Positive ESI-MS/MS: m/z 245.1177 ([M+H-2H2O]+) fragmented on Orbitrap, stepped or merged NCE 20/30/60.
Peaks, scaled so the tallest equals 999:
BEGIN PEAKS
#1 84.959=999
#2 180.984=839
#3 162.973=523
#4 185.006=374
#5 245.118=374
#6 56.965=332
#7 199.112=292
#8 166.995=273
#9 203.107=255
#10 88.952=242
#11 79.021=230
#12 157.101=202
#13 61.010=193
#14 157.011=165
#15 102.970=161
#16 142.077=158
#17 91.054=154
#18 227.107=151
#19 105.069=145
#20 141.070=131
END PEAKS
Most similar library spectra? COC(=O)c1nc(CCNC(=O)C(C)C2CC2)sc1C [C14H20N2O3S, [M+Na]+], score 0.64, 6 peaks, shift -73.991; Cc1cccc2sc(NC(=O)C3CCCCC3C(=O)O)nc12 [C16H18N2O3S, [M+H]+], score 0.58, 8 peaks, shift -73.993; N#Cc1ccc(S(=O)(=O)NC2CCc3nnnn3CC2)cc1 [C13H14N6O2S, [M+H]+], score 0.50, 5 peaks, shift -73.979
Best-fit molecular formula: C15H20O5
For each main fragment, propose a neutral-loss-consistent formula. 227.107 C15H15O2+; 203.107 C13H15O2+; 199.112 C14H15O+; 157.101 C12H13+; 142.077 C11H10+; 141.070 C11H9+; 105.069 C8H9+; 91.054 C7H7+
Neutral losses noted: H2O (water) to 227.107; CH2O2 (formic acid (or H2O + CO)) to 199.112
Molecule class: Prenol lipids / Terpene lactones
NP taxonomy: Terpenoids; Sesquiterpenoids; Guaiane sesquiterpenoids
Structure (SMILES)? C1(=C)C(=O)OC2C1CCC(C)C1(CCC(=O)O1)C2(C)O
Best-documented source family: Asteraceae
